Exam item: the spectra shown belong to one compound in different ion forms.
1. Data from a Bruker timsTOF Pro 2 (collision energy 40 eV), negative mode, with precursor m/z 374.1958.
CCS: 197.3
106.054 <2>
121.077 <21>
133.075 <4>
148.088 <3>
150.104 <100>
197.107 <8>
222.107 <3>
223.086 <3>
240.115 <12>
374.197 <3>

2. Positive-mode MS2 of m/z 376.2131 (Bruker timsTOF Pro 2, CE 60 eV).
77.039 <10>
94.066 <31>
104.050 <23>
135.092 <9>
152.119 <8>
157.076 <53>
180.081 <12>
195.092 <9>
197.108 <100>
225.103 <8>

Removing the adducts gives 375.2031 from 374.1958 as [M-H]-, 375.2058 from 376.2131 as [M+H]+.
FORMULA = C22H25N5O
FRAGMENTS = from the [M-H]- precursor, 240.115 C14H14N3O-, 197.107 C13H13N2-, 150.104 C8H12N3-, 133.075 C8H9N2-, 121.077 C7H9N2-
SMILES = O=C(C1CCn2c(cnc2-c2ccccc2)C1)N1CCC(c2ccn[nH]2)CC1
